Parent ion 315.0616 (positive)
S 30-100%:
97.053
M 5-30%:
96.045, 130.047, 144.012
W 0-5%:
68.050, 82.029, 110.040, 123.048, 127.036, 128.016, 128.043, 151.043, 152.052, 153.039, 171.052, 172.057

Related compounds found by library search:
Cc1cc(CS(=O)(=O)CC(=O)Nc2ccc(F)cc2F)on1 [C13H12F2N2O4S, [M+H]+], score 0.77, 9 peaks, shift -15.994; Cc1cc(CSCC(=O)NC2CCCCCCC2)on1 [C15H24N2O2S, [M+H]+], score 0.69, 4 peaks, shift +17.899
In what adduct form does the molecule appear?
[M+H]+
Based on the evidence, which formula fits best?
C13H12F2N2O3S
Formula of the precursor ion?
C13H13F2N2O3S+
Give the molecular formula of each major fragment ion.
130.047 C6H6F2N+; 97.053 C5H7NO+; 96.045 C5H6NO+
Give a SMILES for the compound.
Cc1cc(CS(=O)CC(=O)Nc2ccc(F)cc2F)on1
Can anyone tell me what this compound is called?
N-(2,4-difluorophenyl)-2-[(3-methyl-1,2-oxazol-5-yl)methanesulfinyl]acetamide
Which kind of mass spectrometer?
Bruker timsTOF Pro 2
CE:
40 eV
Collision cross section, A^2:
160.9
